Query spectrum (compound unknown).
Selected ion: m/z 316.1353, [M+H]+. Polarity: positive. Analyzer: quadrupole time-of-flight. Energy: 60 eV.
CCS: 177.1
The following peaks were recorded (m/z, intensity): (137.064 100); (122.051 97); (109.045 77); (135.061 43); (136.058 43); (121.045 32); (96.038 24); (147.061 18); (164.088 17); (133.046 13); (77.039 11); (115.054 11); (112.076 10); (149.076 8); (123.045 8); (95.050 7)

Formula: C18H18FNO3
Smiles: O=C(COc1ccccc1O)N1CCC(c2ccc(F)cc2)C1
